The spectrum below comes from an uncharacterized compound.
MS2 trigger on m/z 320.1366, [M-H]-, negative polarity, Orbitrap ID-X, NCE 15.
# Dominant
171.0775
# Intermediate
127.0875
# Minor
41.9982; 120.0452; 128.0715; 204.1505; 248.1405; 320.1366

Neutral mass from [M-H]-: 320.1366 + 1.0073 = 321.1439 Da.
At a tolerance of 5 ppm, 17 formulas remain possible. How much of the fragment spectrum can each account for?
C14H19N5O4 +0.5 ppm, 100%
C11H20FN5O5 -3.0 ppm, 97%
C9H20ClN9O2 +3.2 ppm, 97%
C12H24N3O5P -4.6 ppm, 99%
Fragments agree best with C14H19N5O4, which has 8 rings plus double bonds and a +0.5 ppm error.
Major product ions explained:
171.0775 C7H11N2O3-, loss of C7H7N3O
128.0715 C6H10NO2-, loss of C8H8N4O2
127.0875 C6H11N2O-, loss of C8H7N3O3
41.9982 CNO-, loss of C13H18N4O3; cyanate
Fragments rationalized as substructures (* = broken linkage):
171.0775 *C(=O)NCCCCC(N)C(=O)O
128.0715 *CCCCC(N)C(=O)O
Best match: [N-]=[N+]=Nc1ccccc1COC(=O)NCCCCC(N)C(=O)O [C14H19N5O4]
